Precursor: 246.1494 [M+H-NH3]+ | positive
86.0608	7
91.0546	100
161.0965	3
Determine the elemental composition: C15H22N2O2
Annotation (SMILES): C1CCOC1C(NC(=O)CCCN)c1ccccc1
MS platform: Bruker timsTOF Pro 2
Which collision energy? 40 eV
Collision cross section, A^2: 156.2
